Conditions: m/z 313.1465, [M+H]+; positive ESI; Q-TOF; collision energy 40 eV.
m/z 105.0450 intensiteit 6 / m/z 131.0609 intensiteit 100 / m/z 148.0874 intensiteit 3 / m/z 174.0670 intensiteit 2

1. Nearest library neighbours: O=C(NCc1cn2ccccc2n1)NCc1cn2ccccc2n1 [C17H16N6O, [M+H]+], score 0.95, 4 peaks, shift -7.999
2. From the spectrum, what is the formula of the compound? C17H17FN4O
3. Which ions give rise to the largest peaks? 148.0874 C8H10N3+, 131.0609 C8H7N2+
4. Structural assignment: O=C(NCCc1ccccc1F)NCc1cn2ccccc2n1
